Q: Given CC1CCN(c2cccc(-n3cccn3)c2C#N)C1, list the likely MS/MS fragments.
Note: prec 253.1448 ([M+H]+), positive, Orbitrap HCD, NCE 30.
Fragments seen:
HIGH (above 30% of base peak) at m/z 209.1074 [C14H13N2+]	236.1182 [C15H14N3+]	221.0948 [C14H11N3+]	253.1447 [C15H17N4+]	194.0838 [C13H10N2+].
MID (5-30%) at m/z 197.0821 [C11H9N4+]	155.0603 [C10H7N2+]	168.0809 [C12H10N+].
